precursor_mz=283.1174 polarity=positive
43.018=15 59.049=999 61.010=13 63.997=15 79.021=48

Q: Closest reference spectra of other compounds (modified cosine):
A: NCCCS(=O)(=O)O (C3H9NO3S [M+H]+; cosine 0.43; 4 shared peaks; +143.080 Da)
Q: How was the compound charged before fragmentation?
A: [M+H]+
Q: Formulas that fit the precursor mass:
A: C12H20F2O3S (0.0 ppm), C14H18O6 (-0.8 ppm), C15H19FO2S (+4.1 ppm), C11H19FO7 (-4.8 ppm), C7H15F5N4O2 (-4.9 ppm); 15 CHNOPSFCl formulas within 5 ppm
Q: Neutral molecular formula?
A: C14H18O6
Q: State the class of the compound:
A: Benzenoids > Benzene and substituted derivatives
Q: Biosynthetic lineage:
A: Shikimates and Phenylpropanoids; Phenolic acids (C6-C1)
Q: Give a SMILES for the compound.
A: COCCOC(=O)c1ccccc1C(=O)OCCOC
Q: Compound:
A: BIS(2-METHOXYETHYL) PHTHALATE
Q: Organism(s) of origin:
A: Lonicera japonica
Q: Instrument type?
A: Orbitrap ID-X
Q: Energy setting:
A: NCE 60%
